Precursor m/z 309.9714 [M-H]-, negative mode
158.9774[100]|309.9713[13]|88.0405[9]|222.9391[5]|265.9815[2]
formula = C10H11Cl2NO4S
fragments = 222.9391 C7H5Cl2O2S-, 158.9774 C7H5Cl2-, 88.0405 C3H6NO2-
smiles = OC(=O)CN(C)S(=O)(=O)Cc1c(Cl)cccc1Cl
instrument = Bruker timsTOF Pro 2
collision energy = 20/40/60 eV combined
ccs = 162.9
